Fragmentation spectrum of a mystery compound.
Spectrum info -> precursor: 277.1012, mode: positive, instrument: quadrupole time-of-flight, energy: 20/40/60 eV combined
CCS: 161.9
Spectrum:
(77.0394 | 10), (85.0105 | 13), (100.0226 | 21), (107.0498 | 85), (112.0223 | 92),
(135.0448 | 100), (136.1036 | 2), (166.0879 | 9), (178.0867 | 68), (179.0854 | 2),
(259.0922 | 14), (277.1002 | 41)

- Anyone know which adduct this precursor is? [M+H]+
- Monoisotopic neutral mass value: 276.0932
- Ion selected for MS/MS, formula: C14H17N2O2S+
- Annotate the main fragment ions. 178.0867 C10H12NO2+; 135.0448 C8H7O2+; 112.0223 C5H6NS+; 107.0498 C7H7O+; 100.0226 C4H6NS+
- Ion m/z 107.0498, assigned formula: C7H7O+
- Going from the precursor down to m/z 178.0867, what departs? C4H5NS
- Any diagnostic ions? 77.0394 = phenyl
- Composition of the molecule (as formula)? C14H16N2O2S
- DBE: 8
- What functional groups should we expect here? carboxylic acid; tertiary amine; benzene ring; thiazole
- Enter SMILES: Cc1ncsc1CN(C)Cc1ccc(C(=O)O)cc1
